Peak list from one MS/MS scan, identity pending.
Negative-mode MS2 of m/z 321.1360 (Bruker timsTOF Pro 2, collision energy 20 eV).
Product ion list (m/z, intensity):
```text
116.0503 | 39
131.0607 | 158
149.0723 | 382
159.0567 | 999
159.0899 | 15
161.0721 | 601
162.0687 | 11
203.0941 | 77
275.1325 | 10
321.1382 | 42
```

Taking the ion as [M-H]-, the neutral mass is 321.1360 + 1.0073 = 322.1433 Da.
Accurate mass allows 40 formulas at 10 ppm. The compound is C18H18N4O2 (+0.9 ppm, 12 rings plus double bonds).
Formulas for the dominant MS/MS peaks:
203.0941 C10H11N4O-, loss of C8H6O
161.0721 C9H9N2O-, loss of C9H8N2O
159.0567 C9H7N2O-, loss of C9H10N2O
149.0723 C8H9N2O-, loss of C10H8N2O
131.0607 C8H7N2-, loss of C10H10N2O2
116.0503 C8H6N-, loss of C10H11N3O2
Cleavage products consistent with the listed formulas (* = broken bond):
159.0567 *c1nnc(Cc2ccccc2)o1
149.0723 *Nc1cccc(C)c1C(N)=O
116.0503 *CNc1cccc(C)c1*
Answer: C18H18N4O2, Cc1cccc(NCc2nnc(Cc3ccccc3)o2)c1C(N)=O
